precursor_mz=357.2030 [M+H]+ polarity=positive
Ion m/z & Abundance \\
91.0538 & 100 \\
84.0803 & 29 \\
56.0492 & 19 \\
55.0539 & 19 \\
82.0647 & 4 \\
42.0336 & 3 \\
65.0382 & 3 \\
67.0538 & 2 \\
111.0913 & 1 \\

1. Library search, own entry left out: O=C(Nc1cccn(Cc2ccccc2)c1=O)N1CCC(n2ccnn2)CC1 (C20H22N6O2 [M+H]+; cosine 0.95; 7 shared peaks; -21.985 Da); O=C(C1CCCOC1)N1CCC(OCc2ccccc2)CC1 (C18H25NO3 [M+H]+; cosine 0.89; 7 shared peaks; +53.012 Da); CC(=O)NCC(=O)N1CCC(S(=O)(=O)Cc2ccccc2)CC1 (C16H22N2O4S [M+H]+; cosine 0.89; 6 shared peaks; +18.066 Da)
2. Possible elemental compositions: C18H32N2OS2 (+0.3 ppm), C14H29FN2O7 (-0.4 ppm), C18H24N6O2 (-1.0 ppm), C23H26F2O (+1.5 ppm), C20H27F3O2 (-1.7 ppm); 25 CHNOPSFCl formulas within 5 ppm
3. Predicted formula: C18H24N6O2
4. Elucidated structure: NC(=O)CCN(Cc1ccccc1)C(=O)c1cn(C2CCNCC2)nn1
5. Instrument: Orbitrap ID-X
6. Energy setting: NCE 60%
